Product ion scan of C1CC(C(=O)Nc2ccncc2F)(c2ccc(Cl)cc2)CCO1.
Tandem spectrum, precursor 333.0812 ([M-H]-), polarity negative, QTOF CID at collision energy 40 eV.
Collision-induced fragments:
159.082:1.00[C11H11O-] 195.059:0.70 129.071:0.25[C10H9-] 193.042:0.07[C9H6FN2O2-] 119.026:0.04[C6H3N2O-] 109.041:0.04 135.020:0.04
Collision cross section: 176.1
